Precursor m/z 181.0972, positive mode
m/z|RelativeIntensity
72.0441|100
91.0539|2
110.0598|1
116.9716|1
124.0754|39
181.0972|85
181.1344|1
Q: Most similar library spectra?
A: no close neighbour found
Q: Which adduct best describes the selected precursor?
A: [M]+
Q: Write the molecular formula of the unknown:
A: C9H13N2O2+
Q: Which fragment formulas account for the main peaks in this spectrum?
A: 72.0441 C3H6NO+
Q: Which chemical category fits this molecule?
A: Organoheterocyclic compounds > Pyridines and derivatives > Methylpyridines
Q: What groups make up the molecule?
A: carbamate; pyridine
Q: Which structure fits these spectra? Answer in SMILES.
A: CN(C)C(=O)Oc1ccc[n+](C)c1
Q: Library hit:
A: pyridostigmine
Q: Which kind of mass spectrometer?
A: Orbitrap ID-X
Q: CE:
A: NCE 20
